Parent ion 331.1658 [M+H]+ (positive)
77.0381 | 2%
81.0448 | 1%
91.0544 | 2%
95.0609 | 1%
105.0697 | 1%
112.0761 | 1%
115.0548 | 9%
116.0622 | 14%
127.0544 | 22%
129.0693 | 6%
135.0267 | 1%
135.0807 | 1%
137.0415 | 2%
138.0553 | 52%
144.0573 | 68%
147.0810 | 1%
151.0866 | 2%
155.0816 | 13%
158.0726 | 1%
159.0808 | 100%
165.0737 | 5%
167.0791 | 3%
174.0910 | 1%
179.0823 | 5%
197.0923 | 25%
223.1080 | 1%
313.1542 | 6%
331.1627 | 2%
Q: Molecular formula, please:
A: C18H22N2O4
Q: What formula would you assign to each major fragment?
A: 159.0808 C11H11O+; 144.0573 C10H8O+; 138.0553 C7H8NO2+
Q: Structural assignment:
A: O(C)c1cccc(C2CC(O)CN2C(=O)c2cc(C(C)C)on2)c1
Q: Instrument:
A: Bruker timsTOF Pro 2
Q: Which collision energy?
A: stepped 20/40/60 eV
Q: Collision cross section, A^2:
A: 181.6
